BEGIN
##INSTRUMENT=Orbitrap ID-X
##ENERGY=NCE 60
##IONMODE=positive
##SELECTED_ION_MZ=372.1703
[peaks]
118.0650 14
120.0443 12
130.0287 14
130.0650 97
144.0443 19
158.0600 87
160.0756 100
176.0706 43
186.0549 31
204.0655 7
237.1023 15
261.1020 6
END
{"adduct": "[M+H]+", "neutral_mass": "371.1634", "precursor_ion": "C23H22N3O2+", "fragments": "237.1023 C15H13N2O+; 186.0549 C11H8NO2+; 160.0756 C10H10NO+; 158.0600 C10H8NO+; 144.0443 C9H6NO+; 130.0650 C9H8N+; 120.0443 C7H6NO+; 118.0650 C8H8N+", "formula": "C23H21N3O2", "rdbe": "15", "groups": "amide; lactam; aniline nitrogen; benzene ring", "smiles": "CC1(CC(=O)Nc2ccccc2)Nc2ccccc2C(=O)N1c1ccccc1"}
